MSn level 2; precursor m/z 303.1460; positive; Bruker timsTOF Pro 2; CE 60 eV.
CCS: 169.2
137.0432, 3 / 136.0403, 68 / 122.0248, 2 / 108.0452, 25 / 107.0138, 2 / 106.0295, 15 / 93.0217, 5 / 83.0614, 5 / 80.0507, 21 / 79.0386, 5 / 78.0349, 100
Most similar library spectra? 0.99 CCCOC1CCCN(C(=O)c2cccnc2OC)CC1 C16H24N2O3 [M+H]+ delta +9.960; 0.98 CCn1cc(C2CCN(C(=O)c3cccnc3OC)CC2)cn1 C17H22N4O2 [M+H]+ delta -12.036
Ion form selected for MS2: [M+H]+
Give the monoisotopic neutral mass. 302.1379
Possible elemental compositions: C8H24ClN6O2P (+0.1 ppm), C15H18N4O3 (+2.8 ppm), C11H22F3N2O2P (+5.4 ppm); 31 CHNOPSFCl formulas within 10 ppm
Empirical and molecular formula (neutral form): C15H18N4O3
Main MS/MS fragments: 136.0403 C7H6NO2+, 108.0452 C6H6NO+, 106.0295 C6H4NO+, 83.0614 C4H7N2+, 80.0507 C5H6N+, 78.0349 C5H4N+
Suggested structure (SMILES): C(=O)(NC1CC(O)C1n1cc(C)cn1)c1cccnc1OC
Give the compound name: N-[(1S,2R,3R)-3-hydroxy-2-(4-methyl-1H-pyrazol-1-yl)cyclobutyl]-2-methoxypyridine-3-carboxamide
